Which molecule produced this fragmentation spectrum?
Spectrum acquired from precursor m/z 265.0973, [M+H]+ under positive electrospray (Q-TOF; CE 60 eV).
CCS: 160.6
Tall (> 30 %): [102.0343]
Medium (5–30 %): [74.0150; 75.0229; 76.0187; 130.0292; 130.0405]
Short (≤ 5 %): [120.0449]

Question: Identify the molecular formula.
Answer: C16H12N2O2
Question: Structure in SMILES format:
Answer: N#Cc1cccc(C(=O)N2CCOc3ccccc32)c1
